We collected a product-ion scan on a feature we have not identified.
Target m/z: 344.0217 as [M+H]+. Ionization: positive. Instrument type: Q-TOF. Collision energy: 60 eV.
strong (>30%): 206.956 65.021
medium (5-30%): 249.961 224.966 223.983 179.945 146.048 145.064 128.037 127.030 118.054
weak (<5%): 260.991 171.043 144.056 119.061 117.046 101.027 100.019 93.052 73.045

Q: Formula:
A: C13H12BrF2N3O
Q: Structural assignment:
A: CC(C)(C(=O)Nc1ccc2cc(Br)cnc2n1)C(F)F
